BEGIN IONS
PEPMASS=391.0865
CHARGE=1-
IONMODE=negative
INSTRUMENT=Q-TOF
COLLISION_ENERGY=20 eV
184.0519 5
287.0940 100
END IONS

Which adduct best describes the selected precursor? [M-H]-. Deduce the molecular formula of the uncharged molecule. C20H16N4O3S. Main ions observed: 287.0940 C17H11N4O-. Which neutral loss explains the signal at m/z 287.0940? C3H4O2S. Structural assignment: CC(SCc1nc2ccccc2c2nc(=O)c(-c3ccccc3)nn12)C(=O)O.
